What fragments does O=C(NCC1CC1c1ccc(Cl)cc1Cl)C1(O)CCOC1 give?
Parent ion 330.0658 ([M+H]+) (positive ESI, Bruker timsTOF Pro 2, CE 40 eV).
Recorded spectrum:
# Major, 30-100%
164.0395 [C10H9Cl+], 129.0704 [C10H9+], 158.9771 [C7H5Cl2+], 199.0082 [C10H9Cl2+]
# Moderate, 5-30%
163.0318 [C10H8Cl+], 128.0629 [C10H8+], 127.0551 [C10H7+]
CCS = 174.4
